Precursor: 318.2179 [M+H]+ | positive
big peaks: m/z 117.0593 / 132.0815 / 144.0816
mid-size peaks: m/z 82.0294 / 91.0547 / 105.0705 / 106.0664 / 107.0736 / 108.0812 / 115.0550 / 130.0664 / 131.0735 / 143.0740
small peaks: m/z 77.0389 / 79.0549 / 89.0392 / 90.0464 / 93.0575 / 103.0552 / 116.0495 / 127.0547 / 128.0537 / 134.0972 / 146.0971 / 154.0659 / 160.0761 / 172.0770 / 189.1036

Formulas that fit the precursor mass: C18H27N3O2 (+0.9 ppm), C13H28ClN7 (+3.6 ppm), C16H32NO3P (-4.3 ppm); 12 CHNOPSFCl formulas within 10 ppm
Top-ranked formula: C18H27N3O2
Diagnostic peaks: 91.0547 = benzyl/tropylium
Determine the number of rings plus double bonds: 7
Predicted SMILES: CC(C)N1CCC(Nc2ccccc2CN2CCOCC2)C1=O
Instrument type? Bruker timsTOF Pro 2
CE: 60 eV
CCS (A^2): 174.6
